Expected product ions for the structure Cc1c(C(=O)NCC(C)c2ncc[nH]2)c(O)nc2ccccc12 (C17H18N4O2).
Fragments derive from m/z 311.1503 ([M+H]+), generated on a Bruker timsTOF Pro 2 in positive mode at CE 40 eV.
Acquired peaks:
Strong, above 30% of base peak: 109.0768 [C6H9N2+]; 186.0557 [C11H8NO2+] | Medium, 5-30%: 126.1035 [C6H12N3+]; 130.0661 [C9H8N+] | Weak, below 5%: 97.0767 [C5H9N2+]
